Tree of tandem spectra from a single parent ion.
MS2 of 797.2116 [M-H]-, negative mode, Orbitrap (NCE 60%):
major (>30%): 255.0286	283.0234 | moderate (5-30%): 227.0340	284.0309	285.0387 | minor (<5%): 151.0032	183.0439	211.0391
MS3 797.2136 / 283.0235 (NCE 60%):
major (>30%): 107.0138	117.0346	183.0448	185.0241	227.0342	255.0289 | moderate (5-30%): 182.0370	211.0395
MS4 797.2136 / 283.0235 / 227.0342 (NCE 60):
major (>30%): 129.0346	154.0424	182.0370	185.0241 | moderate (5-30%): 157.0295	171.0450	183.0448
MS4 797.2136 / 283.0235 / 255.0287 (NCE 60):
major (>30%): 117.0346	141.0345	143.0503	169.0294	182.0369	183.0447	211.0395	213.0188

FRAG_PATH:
C35H41O21-, minus C20H34O15 gives C15H7O6-, minus C2O2 gives C13H7O4-
C35H41O21-, minus C20H34O15 gives C15H7O6-, minus CO gives C14H7O5-
formula	C35H42O21
class	Phenylpropanoids and polyketides > Flavonoids > Flavonoid glycosides
smiles	CC(=O)OCC1OC(Oc2c(-c3ccc(O)cc3)oc3cc(OC4OC(CO)C(O)C(O)C4O)cc(O)c3c2=O)C(OC2OC(C)C(O)C(O)C2O)C(O)C1O
